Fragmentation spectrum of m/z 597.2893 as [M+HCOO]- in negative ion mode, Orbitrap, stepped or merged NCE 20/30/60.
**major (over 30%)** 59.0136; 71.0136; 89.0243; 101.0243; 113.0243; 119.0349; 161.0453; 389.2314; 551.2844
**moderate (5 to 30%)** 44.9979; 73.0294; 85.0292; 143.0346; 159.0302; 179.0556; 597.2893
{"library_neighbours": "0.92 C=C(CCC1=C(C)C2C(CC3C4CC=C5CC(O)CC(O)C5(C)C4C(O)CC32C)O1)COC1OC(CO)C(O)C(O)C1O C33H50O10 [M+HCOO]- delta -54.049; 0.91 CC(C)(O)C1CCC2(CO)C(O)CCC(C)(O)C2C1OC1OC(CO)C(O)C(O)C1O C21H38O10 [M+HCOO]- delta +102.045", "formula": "C29H44O10", "neutral_losses": "CH2O2 (formic acid from the adduct) to 551.2844", "diagnostic_ions": "113.0243 = hexuronic-acid or hexose ring fragment, 59.0136 = acetate or sugar cross-ring ion", "class": "Steroid lactones", "smiles": "CC12CCC(OC3OC(CO)C(O)C(O)C3O)CC1(O)CCC1C2CCC2(C)C(C3=CC(=O)OC3)CCC12O", "main_family": "Apocynaceae"}
